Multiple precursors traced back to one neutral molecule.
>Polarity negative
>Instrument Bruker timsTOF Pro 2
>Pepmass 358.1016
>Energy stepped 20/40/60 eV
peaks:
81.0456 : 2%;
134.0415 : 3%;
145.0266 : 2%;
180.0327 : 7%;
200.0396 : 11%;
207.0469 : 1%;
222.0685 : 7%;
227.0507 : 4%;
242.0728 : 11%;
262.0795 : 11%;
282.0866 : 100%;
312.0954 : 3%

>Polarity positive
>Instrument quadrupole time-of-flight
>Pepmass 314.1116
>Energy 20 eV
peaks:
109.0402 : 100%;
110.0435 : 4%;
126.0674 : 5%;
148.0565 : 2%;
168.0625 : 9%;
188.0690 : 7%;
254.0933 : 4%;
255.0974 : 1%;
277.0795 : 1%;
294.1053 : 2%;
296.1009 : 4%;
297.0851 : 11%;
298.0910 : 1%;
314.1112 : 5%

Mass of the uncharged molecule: 313.1034 from 358.1016 as [M+HCOO]-; 313.1043 from 314.1116 as [M+H]+.
Formula: C14H14F3N3O2
Fragments: from the [M+HCOO]- precursor, 312.0954 C14H13F3N3O2-, 282.0866 C13H11F3N3O-, 262.0795 C13H10F2N3O-, 242.0728 C13H9FN3O-
Name: N-{2-hydroxy-1-[2-(trifluoromethyl)phenyl]ethyl}-1-methyl-1H-pyrazole-4-carboxamide
Smiles: Cn1cc(C(=O)NC(CO)c2ccccc2C(F)(F)F)cn1
